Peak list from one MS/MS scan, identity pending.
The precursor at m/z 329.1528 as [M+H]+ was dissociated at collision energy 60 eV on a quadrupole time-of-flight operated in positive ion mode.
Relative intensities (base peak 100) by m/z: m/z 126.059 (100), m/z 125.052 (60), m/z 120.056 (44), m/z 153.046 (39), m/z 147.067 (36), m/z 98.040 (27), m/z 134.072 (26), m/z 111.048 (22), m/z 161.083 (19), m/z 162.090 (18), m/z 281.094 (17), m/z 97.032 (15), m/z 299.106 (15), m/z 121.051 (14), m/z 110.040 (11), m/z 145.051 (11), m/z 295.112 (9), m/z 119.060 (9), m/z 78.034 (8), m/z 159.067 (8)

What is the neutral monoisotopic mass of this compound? 328.1448. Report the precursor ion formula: C16H18FN6O+. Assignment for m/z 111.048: C6H6FN+. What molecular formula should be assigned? C16H17FN6O. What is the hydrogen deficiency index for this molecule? 11. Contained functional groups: amide; pyridine; pyrimidine; aryl fluoride. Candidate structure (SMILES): CC(C)(C)c1cc(C(=O)NCc2ccnc(F)c2)nc2ncnn12.
